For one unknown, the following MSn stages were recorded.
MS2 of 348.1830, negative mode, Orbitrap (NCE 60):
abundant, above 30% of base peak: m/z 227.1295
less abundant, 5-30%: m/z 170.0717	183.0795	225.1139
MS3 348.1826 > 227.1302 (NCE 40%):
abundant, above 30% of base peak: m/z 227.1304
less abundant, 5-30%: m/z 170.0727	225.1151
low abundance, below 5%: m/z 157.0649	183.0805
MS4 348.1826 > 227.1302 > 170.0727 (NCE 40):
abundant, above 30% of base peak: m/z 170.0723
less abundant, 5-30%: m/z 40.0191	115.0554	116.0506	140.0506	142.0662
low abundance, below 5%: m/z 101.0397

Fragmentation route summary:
C20H22N5O- -(C7H7NO)-> C13H15N4- -(C3H7N)-> C10H8N3-
{"adduct": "[M-H]-", "formula": "C20H23N5O", "smiles": "Cc1cc(C(=O)N2CCC(c3nc(-c4ccccc4)n[nH]3)CC2)c(C)[nH]1"}
